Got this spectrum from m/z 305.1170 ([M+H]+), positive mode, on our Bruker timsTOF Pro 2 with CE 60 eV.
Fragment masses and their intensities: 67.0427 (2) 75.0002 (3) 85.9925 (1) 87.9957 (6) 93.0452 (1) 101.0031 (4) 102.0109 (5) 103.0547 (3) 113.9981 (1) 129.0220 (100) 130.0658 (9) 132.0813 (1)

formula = C15H17ClN4O
smiles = c1cccc2c1CN(Cc1c(Cl)cnn1C)C(C(N)=O)C2
